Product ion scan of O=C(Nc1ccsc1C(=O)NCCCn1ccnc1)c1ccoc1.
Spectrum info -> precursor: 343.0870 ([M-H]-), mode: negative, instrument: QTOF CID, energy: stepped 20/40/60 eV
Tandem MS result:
123.986 24 C5H2NOS-
164.018 19 C8H6NOS-
192.013 52 C9H6NO2S-
325.077 4 C16H13N4O2S-
343.088 100 C16H15N4O3S-
